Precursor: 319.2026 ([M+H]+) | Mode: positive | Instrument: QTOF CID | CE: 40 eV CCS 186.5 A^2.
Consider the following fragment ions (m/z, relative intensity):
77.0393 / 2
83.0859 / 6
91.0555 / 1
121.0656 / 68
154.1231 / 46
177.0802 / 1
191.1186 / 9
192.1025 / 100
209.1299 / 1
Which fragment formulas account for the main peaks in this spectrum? 192.1025 C11H14NO2+, 191.1186 C11H15N2O+, 154.1231 C9H16NO+, 121.0656 C8H9O+, 83.0859 C6H11+. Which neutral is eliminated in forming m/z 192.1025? C7H13NO. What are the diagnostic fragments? 121.0656 = methoxybenzyl, 77.0393 = phenyl. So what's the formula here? C18H26N2O3. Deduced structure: COc1ccc(CC(=O)NCCNC(=O)CC2CCCC2)cc1.
